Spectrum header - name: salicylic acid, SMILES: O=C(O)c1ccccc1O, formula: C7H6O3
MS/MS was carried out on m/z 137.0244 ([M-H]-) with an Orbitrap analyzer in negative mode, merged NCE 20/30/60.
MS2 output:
Large (above 30% of base peak): m/z 93.034 137.024
Medium (5-30%): m/z 65.039
